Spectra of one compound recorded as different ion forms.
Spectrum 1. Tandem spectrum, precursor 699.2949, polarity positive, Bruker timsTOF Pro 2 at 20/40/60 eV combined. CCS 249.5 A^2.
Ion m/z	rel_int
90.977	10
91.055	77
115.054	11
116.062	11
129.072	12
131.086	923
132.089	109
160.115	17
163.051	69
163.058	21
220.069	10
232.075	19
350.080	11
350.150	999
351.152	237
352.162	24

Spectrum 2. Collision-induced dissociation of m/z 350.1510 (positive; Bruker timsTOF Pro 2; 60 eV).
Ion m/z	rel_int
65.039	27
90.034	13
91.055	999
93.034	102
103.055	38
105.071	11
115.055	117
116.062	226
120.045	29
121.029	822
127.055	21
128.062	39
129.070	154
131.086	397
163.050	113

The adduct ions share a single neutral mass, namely 349.1438 from 699.2949 as [2M+H]+, 349.1437 from 350.1510 as [M+H]+.
FORMULA: C20H19N3O3
FRAGMENTS: from the [2M+H]+ precursor, 350.150 C20H20N3O3+, 163.051 C8H7N2O2+, 131.086 C10H11+, 91.055 C7H7+
SMILES: O=C(COc1ccc(-c2nnco2)cc1)NC(c1ccccc1)C1CC1
NAME: N-[cyclopropyl(phenyl)methyl]-2-[4-(1,3,4-oxadiazol-2-yl)phenoxy]acetamide
